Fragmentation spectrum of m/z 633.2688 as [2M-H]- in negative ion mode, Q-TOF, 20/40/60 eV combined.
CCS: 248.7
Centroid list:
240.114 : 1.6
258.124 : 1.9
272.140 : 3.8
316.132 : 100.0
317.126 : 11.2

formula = C16H19N3O4
smiles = O=C(O)COCC1CCN(C(=O)c2cc3cccnc3[nH]2)CC1
